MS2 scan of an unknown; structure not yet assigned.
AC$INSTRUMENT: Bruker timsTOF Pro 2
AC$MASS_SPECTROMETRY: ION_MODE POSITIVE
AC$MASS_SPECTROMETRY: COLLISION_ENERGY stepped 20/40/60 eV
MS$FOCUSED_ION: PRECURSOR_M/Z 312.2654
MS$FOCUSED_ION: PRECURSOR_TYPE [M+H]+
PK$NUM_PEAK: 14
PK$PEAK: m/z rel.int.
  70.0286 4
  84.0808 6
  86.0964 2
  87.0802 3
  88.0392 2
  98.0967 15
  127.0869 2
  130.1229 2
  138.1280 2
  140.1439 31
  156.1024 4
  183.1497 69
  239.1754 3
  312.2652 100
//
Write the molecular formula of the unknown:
C17H33N3O2
Title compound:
N-(1-butylpiperidin-4-yl)-2-ethyl-2-methylmorpholine-4-carboxamide
Proposed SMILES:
CCCCN1CCC(NC(=O)N2CCOC(C)(CC)C2)CC1
